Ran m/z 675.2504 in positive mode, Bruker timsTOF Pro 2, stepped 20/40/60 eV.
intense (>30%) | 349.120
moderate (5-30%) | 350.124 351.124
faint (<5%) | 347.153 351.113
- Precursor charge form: [2M+Na]+
- Candidate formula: C15H22N2O4S
- Inferred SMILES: S(=O)(=O)(NC)c1ccc(CCC(=O)NCC2CCOC2)cc1
